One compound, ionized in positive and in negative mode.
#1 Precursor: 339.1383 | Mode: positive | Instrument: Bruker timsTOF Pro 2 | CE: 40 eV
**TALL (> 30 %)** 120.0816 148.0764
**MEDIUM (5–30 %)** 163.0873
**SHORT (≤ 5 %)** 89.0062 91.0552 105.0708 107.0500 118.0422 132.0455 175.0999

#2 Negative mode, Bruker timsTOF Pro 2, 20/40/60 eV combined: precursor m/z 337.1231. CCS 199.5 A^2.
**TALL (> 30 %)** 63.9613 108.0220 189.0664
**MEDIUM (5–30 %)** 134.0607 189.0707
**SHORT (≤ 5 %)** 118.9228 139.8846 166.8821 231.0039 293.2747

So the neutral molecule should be 338.1310 from 339.1383 as [M+H]+; 338.1304 from 337.1231 as [M-H]-.
Q: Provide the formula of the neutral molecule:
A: C16H22N2O4S
Q: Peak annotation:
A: from the [M+H]+ precursor, 163.0873 C9H11N2O+; 148.0764 C9H10NO+; 132.0455 C8H6NO+; 120.0816 C8H10N+
Q: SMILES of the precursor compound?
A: CNC(=O)c1ccc(CNC(=O)C(C)(C)S(=O)(=O)C2CC2)cc1
Q: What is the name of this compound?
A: 4-{[2-(cyclopropanesulfonyl)-2-methylpropanamido]methyl}-N-methylbenzamide
